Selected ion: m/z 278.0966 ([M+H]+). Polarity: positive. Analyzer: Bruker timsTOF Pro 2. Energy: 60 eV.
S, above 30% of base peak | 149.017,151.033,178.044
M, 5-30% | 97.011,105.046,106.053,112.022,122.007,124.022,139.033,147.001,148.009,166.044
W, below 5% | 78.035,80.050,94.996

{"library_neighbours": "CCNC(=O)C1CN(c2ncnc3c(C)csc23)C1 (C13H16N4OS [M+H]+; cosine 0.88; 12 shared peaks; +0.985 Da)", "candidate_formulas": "C13H15N3O2S (+3.0 ppm), C11H20NO3PS (-3.0 ppm), C18H12FNO (-3.5 ppm); 31 CHNOPSFCl formulas within 10 ppm", "formula": "C13H15N3O2S", "fragments": "178.044 C8H8N3S+; 151.033 C7H7N2S+; 149.017 C7H5N2S+", "smiles": "COC(=O)C1(CNc2ncnc3c(C)csc23)CC1"}
